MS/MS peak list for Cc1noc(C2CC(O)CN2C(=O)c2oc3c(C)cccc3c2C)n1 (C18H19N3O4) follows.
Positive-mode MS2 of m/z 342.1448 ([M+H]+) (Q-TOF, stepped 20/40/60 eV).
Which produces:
strong (>30%): 173.0605
medium (5-30%): 91.0548 115.0549 117.0705 258.1127 342.1450
weak (<5%): 83.0244 145.0656 196.0721
Collision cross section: 180.4
